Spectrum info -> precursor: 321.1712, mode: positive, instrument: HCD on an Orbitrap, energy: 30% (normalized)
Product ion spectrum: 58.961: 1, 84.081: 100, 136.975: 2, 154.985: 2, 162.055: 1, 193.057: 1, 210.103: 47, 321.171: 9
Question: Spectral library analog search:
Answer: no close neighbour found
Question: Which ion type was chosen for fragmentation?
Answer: [M+H]+
Question: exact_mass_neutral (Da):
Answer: 320.1637
Question: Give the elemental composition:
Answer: C19H20N4O
Question: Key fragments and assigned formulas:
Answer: 210.103 C13H12N3+; 84.081 C5H10N+
Question: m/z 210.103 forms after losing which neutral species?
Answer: C6H9NO
Question: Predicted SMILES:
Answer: CN1CCCC1C(=O)Nc1ccc(-c2nc3ccccc3[nH]2)cc1
